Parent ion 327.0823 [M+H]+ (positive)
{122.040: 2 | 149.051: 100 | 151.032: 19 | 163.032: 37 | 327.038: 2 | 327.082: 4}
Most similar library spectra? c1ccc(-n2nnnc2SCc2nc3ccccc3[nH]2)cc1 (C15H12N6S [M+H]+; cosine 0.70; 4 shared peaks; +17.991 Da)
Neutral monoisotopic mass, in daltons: 326.0750
Formulas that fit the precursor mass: C15H11FN6S (+0.1 ppm), C9H18F4N2O2S2 (+1.4 ppm), C11H14ClF3N4O2 (-2.2 ppm); 40 CHNOPSFCl formulas within 5 ppm
Which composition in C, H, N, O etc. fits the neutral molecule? C15H11FN6S
State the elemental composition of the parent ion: C15H12FN6S+
Write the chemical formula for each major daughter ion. 163.032 C8H7N2S+, 151.032 C7H7N2S+
Output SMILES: Fc1ccc(-n2nnnc2CSc2nc3ccccc3[nH]2)cc1
Instrument: Orbitrap ID-X
Which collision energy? 20% (normalized)
